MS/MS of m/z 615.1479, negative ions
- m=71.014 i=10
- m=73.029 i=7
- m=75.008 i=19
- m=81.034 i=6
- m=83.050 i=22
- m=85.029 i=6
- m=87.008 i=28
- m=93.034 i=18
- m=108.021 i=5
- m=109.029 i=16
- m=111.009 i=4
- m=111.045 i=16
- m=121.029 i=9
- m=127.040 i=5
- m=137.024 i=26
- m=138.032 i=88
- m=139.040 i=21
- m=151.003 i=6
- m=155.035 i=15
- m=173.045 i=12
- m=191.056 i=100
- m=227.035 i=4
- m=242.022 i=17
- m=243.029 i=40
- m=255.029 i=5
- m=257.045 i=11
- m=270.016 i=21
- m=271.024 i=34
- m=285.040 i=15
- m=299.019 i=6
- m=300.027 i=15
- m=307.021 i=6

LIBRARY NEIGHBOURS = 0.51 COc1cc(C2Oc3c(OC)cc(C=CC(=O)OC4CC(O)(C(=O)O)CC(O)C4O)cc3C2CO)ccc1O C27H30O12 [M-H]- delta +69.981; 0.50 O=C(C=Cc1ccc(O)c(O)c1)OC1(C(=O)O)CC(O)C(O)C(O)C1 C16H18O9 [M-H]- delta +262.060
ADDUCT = [M+Cl]-
FORMULA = C27H32O14
FRAGMENTS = 243.029 C13H7O5-, 191.056 C7H11O6-, 138.032 C7H6O3-, 137.024 C7H5O3-, 87.008 C3H3O3-
SMILES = OC1CCC(O)C(O)(C(=O)OCc2cc(O)ccc2OC2OC(COC(=O)c3ccccc3)C(O)C(O)C2O)C1O
INSTRUMENT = Orbitrap ID-X
COLLISION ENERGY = NCE 60
